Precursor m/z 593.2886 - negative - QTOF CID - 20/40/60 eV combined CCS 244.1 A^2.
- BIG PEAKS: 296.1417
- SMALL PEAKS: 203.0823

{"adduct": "[2M-H]-", "formula": "C17H19N3O2", "groups": "amide; phenol; tertiary amine; benzene ring; pyridine; piperazine", "smiles": "O=C(c1cccc(O)c1)N1CCN(Cc2ccncc2)CC1"}
